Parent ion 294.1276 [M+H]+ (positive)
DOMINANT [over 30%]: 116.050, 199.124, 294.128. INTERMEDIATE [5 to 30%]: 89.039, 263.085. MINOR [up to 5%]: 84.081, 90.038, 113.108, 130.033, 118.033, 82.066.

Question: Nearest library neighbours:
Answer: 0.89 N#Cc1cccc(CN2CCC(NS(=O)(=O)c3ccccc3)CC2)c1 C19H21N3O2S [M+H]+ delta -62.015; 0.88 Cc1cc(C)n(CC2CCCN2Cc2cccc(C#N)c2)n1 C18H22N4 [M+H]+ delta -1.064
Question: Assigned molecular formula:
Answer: C14H19N3O2S
Question: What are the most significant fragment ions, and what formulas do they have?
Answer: 263.085 C13H15N2O2S+, 116.050 C8H6N+, 89.039 C7H5+
Question: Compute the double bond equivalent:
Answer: 7
Question: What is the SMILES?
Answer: CNC1CCCN(S(=O)(=O)Cc2cccc(C#N)c2)C1
Question: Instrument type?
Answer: Bruker timsTOF Pro 2
Question: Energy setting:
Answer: 20/40/60 eV combined
Question: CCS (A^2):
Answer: 169.9
